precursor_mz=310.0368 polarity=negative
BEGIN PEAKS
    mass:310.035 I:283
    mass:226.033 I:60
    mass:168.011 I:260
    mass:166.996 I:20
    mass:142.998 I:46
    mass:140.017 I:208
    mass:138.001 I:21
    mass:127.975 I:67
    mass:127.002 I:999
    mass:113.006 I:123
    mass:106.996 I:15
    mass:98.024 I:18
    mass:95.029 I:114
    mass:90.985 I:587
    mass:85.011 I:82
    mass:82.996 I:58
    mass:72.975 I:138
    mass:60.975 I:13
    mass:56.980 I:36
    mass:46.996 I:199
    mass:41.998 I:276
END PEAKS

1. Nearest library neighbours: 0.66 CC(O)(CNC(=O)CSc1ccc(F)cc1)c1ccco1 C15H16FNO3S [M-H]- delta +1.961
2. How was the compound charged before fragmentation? [M-H]-
3. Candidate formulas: C9H6F5N5O2 (-0.3 ppm), C10H10F4N3O2P (-1.9 ppm), C7H11F2N7OS2 (+2.0 ppm), C14H14FNO2S2 (-3.0 ppm), C12H13F4NS2 (+4.9 ppm); 35 CHNOPSFCl formulas within 5 ppm
4. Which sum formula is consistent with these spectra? C14H14FNO2S2
5. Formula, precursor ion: C14H13FNO2S2-
6. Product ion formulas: 168.011 C7H6NO2S-, 140.017 C6H6NOS-, 127.002 C6H4FS-, 46.996 CH3S-, 41.998 CNO-
7. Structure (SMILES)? O=C(CSc1ccc(F)cc1)NCC(O)c1ccsc1
8. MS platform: Orbitrap ID-X, MSn scans merged into one pseudo-MS2
9. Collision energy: stepped or merged NCE 15/20/40/60
